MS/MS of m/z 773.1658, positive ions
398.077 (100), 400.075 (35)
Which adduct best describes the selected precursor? [2M+Na]+
Neutral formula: C19H18ClNO5
Instrument: Bruker timsTOF Pro 2
Which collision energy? 20/40/60 eV combined
Collision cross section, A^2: 265.8
